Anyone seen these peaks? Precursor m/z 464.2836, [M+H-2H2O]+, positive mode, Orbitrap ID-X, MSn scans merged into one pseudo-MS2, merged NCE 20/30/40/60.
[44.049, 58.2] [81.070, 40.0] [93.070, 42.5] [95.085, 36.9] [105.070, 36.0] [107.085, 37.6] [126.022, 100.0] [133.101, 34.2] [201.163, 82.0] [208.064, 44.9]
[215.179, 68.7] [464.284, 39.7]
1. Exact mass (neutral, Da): 499.2968
2. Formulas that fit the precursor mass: C26H45NO6S (+1.4 ppm), C28H47Cl2NO2 (-1.9 ppm), C22H44F2N3O5P (-2.4 ppm), C25H46N3O3PS (-4.6 ppm); 54 CHNOPSFCl formulas within 5 ppm
3. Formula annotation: C26H45NO6S
4. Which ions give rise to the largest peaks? 215.179 C16H23+; 201.163 C15H21+; 126.022 C2H8NO3S+
5. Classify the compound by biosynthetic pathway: Terpenoids > Steroids
6. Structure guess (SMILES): CC(CCC(=O)NCCS(=O)(=O)O)C1CCC2C3C(O)CC4CC(O)CCC4(C)C3CCC12C
